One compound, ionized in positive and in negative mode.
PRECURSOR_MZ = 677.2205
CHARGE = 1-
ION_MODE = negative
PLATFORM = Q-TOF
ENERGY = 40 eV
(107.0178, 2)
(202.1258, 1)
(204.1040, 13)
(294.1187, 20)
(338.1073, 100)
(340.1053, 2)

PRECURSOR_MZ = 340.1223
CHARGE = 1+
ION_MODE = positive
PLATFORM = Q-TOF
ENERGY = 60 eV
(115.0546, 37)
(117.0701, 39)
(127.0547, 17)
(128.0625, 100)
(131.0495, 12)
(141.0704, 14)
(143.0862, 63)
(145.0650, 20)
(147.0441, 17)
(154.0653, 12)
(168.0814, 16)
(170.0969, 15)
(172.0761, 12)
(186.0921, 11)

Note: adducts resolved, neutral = 339.1139 from 677.2205 as [2M-H]-, 339.1150 from 340.1223 as [M+H]+.
Chemical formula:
C16H21NO5S
Interpreted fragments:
from the [M+H]+ precursor, 145.0650 C10H9O+; 143.0862 C11H11+; 128.0625 C10H8+; 117.0701 C9H9+; 115.0546 C9H7+
Report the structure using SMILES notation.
CC(C(=O)N1CCC(c2ccccc2C(=O)O)CC1)S(C)(=O)=O
